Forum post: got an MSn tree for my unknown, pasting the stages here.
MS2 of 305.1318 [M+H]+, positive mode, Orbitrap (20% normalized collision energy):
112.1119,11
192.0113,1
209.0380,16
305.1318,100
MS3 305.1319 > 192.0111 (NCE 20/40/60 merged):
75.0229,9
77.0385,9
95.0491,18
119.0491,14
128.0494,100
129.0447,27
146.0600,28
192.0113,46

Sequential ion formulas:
C16H21N2O2S+ -(C7H15N)-> C9H6NO2S+
1. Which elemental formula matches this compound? C16H20N2O2S
2. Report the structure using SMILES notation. CC1CCCC(C)N1S(=O)(=O)c1cccc2cccnc12
